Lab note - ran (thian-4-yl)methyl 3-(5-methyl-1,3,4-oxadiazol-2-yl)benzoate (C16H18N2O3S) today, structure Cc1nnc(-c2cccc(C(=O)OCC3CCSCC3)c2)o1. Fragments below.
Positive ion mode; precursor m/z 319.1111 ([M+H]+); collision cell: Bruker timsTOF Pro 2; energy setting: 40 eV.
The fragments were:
strong (>30%): 115.0579
medium (5-30%): 81.0696 117.0537
weak (<5%): 73.0105 79.0541 87.0260 187.0506 205.0608
CCS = 170.3
